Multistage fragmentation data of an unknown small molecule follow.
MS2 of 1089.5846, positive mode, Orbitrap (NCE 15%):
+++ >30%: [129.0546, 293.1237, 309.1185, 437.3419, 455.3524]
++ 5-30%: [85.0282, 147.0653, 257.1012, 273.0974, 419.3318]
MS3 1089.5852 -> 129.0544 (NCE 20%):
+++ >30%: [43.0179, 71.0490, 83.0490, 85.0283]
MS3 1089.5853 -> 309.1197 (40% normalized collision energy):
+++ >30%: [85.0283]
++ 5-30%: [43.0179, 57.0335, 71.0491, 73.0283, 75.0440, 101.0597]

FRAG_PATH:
C54H89O22+ -(C48H80O19)-> C6H9O3+
- Note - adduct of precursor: [M+H]+
- Neutral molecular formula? C54H88O22
- What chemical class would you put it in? Prenol lipids / Terpene glycosides
- Structure, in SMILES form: CC1OC(OC2C(OC3CCC4(C)C(CCC5(C)C4C=CC46OCC7(CCC(C)(C)CC74)C(OC4OC(C)C(O)C(O)C4O)CC56C)C3(C)CO)OC(CO)C(O)C2OC2OC(CO)C(O)C(O)C2O)C(O)C(O)C1O
